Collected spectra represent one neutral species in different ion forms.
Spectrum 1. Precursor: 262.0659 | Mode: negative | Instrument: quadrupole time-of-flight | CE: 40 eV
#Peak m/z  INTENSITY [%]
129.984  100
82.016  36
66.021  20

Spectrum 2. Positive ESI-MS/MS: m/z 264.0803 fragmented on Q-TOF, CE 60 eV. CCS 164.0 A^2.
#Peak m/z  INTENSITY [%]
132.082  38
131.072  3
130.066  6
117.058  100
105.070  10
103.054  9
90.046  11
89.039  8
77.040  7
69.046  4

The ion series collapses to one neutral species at 263.0732 from 262.0659 as [M-H]-, 263.0730 from 264.0803 as [M+H]+.
Formula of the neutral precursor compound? C12H13N3O2S
Identify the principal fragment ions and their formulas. from the [M+H]+ precursor, 132.082 C9H10N+, 117.058 C8H7N+, 105.070 C8H9+, 103.054 C8H7+, 90.046 C7H6+
Structure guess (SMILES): Cc1cccc2c1CCN2S(=O)(=O)c1cn[nH]c1
Which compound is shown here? 4-methyl-1-(1H-pyrazole-4-sulfonyl)-2,3-dihydro-1H-indole
